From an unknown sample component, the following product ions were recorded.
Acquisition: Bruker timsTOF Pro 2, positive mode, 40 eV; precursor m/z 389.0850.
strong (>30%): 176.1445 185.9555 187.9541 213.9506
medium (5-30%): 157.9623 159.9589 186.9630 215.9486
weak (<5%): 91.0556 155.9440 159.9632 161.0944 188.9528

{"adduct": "[M+H]+", "formula": "C19H21BrN2O2", "smiles": "O=C(Cn1cc(Br)ccc1=O)N1CCC(Cc2ccccc2)CC1"}
